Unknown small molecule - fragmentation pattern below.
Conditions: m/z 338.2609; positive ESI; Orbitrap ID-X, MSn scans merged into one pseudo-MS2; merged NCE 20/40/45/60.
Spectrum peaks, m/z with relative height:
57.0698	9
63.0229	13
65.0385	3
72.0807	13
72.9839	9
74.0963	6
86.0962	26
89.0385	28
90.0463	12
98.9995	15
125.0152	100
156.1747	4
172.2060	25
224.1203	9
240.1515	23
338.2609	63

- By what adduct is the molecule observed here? [M]+
- Assign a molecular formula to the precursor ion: C21H37ClN+
- Peak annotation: 240.1515 C14H23ClN+; 172.2060 C11H26N+; 125.0152 C7H6Cl+; 89.0385 C7H5+; 86.0962 C5H12N+
- Anyone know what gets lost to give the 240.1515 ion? C7H14
- Assigned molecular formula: C21H37ClN+
- Compound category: Benzene and substituted derivatives / Phenylbutylamines
- What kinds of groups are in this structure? quaternary ammonium, benzene ring, aryl chloride
- Proposed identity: Clofilium
- Deduced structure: CCCCCCC[N+](CC)(CC)CCCCc1ccc(Cl)cc1
